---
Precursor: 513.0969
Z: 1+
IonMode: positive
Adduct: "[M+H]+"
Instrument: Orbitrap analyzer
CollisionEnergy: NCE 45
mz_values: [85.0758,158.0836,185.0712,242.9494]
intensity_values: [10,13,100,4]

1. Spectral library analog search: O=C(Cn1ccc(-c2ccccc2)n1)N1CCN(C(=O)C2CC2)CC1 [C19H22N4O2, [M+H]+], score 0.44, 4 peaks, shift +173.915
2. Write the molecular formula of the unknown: C22H20ClF3N4O3S
3. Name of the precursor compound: Smurf1-IN-A01
4. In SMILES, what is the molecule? Cc1ccnn1-c1ccc(C(=O)N2CCN(S(=O)(=O)c3ccc(Cl)c(C(F)(F)F)c3)CC2)cc1
